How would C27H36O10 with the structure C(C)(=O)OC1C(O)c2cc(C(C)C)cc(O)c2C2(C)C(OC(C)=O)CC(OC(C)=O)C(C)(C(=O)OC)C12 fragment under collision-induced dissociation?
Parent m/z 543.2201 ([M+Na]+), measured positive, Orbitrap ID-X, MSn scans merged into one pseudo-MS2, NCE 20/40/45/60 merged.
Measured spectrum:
178.0779 <17.2> [C14H10+], 181.0650 <14.4> [C13H9O+], 193.1013 <13.7>, 195.0807 <6.7> [C14H11O+], 196.0884 <13.4> [C14H12O+], 211.1119 <47.6> [C15H15O+], 222.1042 <6.1> [C16H14O+], 224.0835 <15.3> [C15H12O2+], 238.0990 <9.3> [C16H14O2+], 239.1068 <57.5> [C16H15O2+], 253.1588 <7.4>, 281.1538 <31.6>, 363.1567 <10.3> [C21H24NaO4+], 423.1780 <6.3> [C23H28NaO6+], 483.1996 <9.6> [C25H32NaO8+], 543.2205 <100.0> [C27H36NaO10+]
